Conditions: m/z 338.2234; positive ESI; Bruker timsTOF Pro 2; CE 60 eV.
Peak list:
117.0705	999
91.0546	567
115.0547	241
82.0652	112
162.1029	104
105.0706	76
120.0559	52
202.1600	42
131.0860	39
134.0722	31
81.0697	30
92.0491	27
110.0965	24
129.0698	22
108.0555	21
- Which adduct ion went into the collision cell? [M+H]+
- Composition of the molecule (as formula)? C21H27N3O
- Please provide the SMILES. CCC1CN(CC(=O)NCc2cccnc2)CCC1c1ccccc1
